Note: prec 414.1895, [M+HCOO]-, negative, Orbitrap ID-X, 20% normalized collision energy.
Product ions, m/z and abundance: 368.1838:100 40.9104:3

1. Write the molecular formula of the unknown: C18H23N7O2
2. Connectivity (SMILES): COc1ccc(NC(=O)c2cnn(C(C)(C)C)c2C)cc1-n1nnnc1C
